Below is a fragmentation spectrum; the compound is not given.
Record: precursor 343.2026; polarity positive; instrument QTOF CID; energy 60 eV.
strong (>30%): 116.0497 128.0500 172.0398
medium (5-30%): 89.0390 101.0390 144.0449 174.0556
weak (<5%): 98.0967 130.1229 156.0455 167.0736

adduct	[M+H]+
precursor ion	C20H27N2O3+
fragments	172.0398 C10H6NO2+, 128.0500 C9H6N+, 116.0497 C8H6N+
formula	C20H26N2O3
groups	amide; methoxy; benzene ring; pyridine; piperidine
smiles	CCCOc1nc2ccccc2cc1C(=O)N1CCCC(COC)C1
name	3-[3-(methoxymethyl)piperidine-1-carbonyl]-2-propoxyquinoline
